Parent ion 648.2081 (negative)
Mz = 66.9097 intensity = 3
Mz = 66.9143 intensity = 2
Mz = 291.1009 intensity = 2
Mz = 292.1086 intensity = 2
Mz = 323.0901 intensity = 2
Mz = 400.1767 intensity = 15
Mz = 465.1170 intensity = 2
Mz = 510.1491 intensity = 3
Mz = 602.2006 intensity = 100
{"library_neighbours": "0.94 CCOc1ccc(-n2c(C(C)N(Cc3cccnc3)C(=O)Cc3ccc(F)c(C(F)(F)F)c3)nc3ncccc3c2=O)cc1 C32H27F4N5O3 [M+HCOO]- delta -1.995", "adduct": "[M+HCOO]-", "formula": "C32H28F3N5O4", "precursor_ion": "C33H29F3N5O6-", "fragments": "602.2006 C32H27F3N5O4-", "rdbe": "20", "groups": "amide; benzene ring; pyridine; pyrimidine; trifluoromethyl", "smiles": "CCOc1ccc(-n2c(C(C)N(Cc3cccnc3)C(=O)Cc3ccc(OC(F)(F)F)cc3)nc3ncccc3c2=O)cc1", "instrument": "Orbitrap ID-X", "collision_energy": "NCE 20"}
